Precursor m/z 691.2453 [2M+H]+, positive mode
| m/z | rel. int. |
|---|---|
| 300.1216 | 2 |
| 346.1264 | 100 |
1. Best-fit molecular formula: C16H18F3NO4
2. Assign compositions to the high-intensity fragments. 346.1264 C16H19F3NO4+
3. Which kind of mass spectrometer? Bruker timsTOF Pro 2
4. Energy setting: 40 eV
5. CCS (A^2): 243.3
